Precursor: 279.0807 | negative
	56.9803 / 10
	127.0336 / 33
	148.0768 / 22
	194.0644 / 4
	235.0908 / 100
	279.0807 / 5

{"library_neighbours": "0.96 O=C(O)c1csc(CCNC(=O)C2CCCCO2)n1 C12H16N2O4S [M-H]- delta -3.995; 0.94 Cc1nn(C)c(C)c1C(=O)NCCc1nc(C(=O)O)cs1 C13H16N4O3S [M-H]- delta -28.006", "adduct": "[M-H]-", "neutral_mass": "280.0882", "formula": "C13H16N2O3S", "precursor_ion": "C13H15N2O3S-", "fragments": "235.0908 C12H15N2OS-, 194.0644 C10H12NOS-, 127.0336 C5H7N2S-", "groups": "carboxylic acid; amide; thiazole", "smiles": "O=C(O)c1csc(CCNC(=O)C2CC=CCC2)n1", "instrument": "Orbitrap ID-X", "collision_energy": "20% (normalized)"}
